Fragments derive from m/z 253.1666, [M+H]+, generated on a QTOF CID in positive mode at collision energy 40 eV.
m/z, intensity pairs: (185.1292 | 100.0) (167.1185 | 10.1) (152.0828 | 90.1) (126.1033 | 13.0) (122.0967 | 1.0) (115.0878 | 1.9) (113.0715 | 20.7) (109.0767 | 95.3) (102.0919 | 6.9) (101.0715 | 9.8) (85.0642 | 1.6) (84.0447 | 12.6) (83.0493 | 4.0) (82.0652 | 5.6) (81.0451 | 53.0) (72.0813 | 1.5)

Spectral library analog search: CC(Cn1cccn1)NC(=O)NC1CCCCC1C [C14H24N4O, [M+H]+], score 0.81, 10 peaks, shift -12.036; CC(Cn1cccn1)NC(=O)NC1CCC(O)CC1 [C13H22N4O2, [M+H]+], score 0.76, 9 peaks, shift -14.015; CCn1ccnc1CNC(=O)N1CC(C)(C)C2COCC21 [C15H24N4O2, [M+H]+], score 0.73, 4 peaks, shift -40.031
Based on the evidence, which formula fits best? C12H20N4O2
Groups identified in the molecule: urea; pyrazole
Predicted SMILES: CC(Cn1cccn1)NC(=O)NCC1CCOC1
